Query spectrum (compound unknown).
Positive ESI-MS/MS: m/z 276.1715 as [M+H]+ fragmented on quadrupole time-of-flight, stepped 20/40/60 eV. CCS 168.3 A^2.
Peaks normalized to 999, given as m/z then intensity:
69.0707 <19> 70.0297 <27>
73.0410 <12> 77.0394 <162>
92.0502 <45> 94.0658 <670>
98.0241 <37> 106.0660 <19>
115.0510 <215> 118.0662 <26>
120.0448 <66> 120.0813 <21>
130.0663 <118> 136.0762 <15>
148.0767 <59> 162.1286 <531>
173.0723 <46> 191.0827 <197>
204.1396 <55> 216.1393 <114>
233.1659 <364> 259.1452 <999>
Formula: C15H21N3O2
Smiles: NC(=O)NCCC(=O)N(CC1CCC1)c1ccccc1
